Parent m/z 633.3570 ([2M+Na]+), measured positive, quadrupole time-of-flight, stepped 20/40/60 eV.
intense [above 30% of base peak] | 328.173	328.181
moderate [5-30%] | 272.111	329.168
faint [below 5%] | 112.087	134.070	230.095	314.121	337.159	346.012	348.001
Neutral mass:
305.1852
Suggest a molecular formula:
C15H23N5O2
Candidate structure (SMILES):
CCc1cc(NC(=O)CCCc2nc(C(C)(C)C)no2)[nH]n1
